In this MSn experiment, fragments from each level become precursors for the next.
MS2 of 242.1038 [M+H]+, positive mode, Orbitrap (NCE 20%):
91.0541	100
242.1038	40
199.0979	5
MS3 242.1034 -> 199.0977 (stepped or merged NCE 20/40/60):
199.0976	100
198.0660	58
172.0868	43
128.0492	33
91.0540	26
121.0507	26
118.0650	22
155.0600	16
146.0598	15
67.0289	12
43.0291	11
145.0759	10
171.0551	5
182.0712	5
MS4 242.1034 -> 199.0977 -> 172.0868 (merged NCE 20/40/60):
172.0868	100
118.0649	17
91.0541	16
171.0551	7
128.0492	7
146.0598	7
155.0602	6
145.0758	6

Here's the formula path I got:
C12H12N5O+ -(CHNO)-> C11H11N4+ -(CHN)-> C10H10N3+
Assigned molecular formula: C12H11N5O
Chemotaxonomic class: Imidazopyrimidines / Purines and purine derivatives
Name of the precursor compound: o6-benzylguanine
Propose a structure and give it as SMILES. Nc1nc(OCc2ccccc2)c2[nH]cnc2n1
